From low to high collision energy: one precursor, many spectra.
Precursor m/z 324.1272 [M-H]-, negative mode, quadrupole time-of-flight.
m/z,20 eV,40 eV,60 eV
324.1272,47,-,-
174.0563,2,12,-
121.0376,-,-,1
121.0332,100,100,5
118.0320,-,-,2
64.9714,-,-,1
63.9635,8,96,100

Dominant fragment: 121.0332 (C4H9O2S-) at low energy, 63.9635 (O2S-) at high energy.
For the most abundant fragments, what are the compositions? 174.0563 C10H8NO2-; 121.0332 C4H9O2S-; 63.9635 O2S-. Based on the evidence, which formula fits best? C16H23NO4S. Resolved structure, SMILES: CC(C)CS(=O)(=O)CCC(=O)NC1CCOc2ccccc21.
